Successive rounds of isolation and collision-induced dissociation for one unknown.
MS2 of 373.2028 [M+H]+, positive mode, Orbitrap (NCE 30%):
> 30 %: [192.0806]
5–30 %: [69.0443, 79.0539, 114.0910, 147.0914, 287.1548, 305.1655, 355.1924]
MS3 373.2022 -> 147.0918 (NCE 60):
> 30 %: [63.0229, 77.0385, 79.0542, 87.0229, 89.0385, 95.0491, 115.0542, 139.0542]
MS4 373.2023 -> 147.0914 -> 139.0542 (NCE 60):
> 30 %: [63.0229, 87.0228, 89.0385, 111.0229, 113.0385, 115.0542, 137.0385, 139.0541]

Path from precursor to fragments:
C23H25N4O+ -(C14H14N2O)-> C9H11N2+
FORMULA	C23H24N4O
SMILES	C(NC1CC(Cn2cccn2)CC1O)c1ccc(-c2ccccc2C#N)cc1
